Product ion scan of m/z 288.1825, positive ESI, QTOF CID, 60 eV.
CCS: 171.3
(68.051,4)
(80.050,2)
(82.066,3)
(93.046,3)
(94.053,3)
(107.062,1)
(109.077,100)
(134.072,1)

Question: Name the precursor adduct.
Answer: [M+H]+
Question: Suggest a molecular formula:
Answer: C15H21N5O
Question: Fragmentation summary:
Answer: 109.077 C6H9N2+, 68.051 C4H6N+
Question: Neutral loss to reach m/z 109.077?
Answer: C9H13N3O
Question: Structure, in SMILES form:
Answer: n1c(C)c(CNc2cccnc2N2CCOCC2)cn1C
